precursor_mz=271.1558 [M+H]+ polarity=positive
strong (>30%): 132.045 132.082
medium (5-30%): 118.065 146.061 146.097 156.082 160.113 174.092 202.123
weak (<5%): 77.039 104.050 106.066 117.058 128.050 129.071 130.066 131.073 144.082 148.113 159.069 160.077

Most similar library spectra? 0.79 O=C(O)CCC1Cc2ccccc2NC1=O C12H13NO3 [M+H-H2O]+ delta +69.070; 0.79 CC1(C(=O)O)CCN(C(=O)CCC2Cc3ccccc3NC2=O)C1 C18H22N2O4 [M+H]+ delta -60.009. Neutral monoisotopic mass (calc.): 270.1481. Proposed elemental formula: C15H18N4O. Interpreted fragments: 146.061 C9H8NO+, 132.082 C9H10N+, 132.045 C8H6NO+. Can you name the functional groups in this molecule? amide, benzene ring. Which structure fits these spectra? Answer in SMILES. CC1Cc2ccccc2N(C(=O)CCn2cncn2)C1. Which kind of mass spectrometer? Bruker timsTOF Pro 2. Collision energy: 40 eV. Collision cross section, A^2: 168.5.
